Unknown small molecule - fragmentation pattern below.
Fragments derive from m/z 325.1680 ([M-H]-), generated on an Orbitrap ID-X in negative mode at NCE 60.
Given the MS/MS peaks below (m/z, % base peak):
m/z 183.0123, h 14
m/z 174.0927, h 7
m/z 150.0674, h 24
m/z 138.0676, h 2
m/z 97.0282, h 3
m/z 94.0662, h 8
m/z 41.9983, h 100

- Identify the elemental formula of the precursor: C18H21N4O2-
- Product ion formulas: 174.0927 C11H12NO-; 150.0674 C7H8N3O-; 97.0282 C3H3N3O-; 94.0662 C6H8N-; 41.9983 CNO-
- How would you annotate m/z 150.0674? C7H8N3O-
- Molecular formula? C18H22N4O2
- Anyone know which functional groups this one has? amide, benzene ring, piperidine
- Suggested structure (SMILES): O=C(c1ccc2c(c1)CCCC2)N1CCCCC1c1nc(=O)[nH][nH]1
